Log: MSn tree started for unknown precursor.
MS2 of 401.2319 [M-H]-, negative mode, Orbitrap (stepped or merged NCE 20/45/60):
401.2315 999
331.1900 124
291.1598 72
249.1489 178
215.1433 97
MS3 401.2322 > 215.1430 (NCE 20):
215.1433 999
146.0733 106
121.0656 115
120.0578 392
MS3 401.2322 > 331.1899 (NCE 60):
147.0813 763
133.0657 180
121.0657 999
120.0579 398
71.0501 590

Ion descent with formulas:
C24H33O5- -(C9H14O4)-> C15H19O-
C24H33O5- -(C4H6O)-> C20H27O4-
Elemental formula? C24H34O5. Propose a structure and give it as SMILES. CC(CCC(=O)O)C1CCC2C3C(=O)CC4CC(=O)CCC4(C)C3CC(=O)C12C. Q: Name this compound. dehydrocholic acid.
